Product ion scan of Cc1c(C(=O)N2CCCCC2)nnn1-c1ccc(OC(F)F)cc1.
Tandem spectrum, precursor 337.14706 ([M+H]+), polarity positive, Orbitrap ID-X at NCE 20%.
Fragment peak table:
#Mass;Int.;Ion
69.06963;29;C5H9+
84.08055;47;C5H10N+
86.09621;7;C5H12N+
112.07550;61;C6H10NO+
184.05704;3;
196.05687;7;
198.07237;4;
210.07254;3;
224.05202;18;
226.06761;100;
266.12439;2;
267.13031;2;
281.14661;7;
309.14160;56;
337.14719;18;C16H19F2N4O2+
